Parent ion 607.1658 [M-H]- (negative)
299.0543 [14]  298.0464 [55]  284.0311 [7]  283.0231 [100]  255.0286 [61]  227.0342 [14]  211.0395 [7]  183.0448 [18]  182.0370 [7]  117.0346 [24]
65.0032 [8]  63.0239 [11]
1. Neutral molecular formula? C28H32O15
2. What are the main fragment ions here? 299.0543 C16H11O6-, 298.0464 C16H10O6-, 283.0231 C15H7O6-
3. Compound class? Flavonoids / Flavonoid glycosides
4. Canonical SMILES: COc1ccc(-c2oc3cc(OC4OC(C)C(O)C(O)C4O)cc(O)c3c(=O)c2OC2OC(CO)C(O)C(O)C2O)cc1
5. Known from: Asplenium bulbiferum
6. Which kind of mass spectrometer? Orbitrap ID-X, MSn scans merged into one pseudo-MS2
7. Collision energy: stepped or merged NCE 20/40/45/60
